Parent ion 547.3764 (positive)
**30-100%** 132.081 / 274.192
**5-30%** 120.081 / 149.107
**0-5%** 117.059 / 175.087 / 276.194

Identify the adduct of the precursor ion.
[2M+H]+
Give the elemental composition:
C16H23N3O
Main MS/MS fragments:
274.192 C16H24N3O+; 175.087 C10H11N2O+; 149.107 C9H13N2+; 132.081 C9H10N+; 120.081 C8H10N+
Structure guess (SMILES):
O=C(NCc1ccc2c(c1)CNC2)NC1CCCCC1
Instrument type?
Bruker timsTOF Pro 2
Energy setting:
20/40/60 eV combined
CCS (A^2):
240.4
